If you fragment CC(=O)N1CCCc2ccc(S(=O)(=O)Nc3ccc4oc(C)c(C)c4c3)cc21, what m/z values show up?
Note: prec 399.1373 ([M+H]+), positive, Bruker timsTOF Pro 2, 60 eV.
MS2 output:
peak 91.055 / 4 (C7H7+), peak 105.070 / 4 (C8H9+), peak 115.055 / 13 (C9H7+), peak 117.058 / 10 (C8H7N+), peak 118.066 / 11 (C8H8N+), peak 130.066 / 3 (C9H8N+), peak 131.073 / 2 (C9H9N+), peak 132.081 / 21 (C9H10N+), peak 146.060 / 97 (C9H8NO+), peak 160.076 / 72 (C10H10NO+), peak 161.084 / 100 (C10H11NO+), peak 235.124 / 3
Ion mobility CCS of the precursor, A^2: 194.7
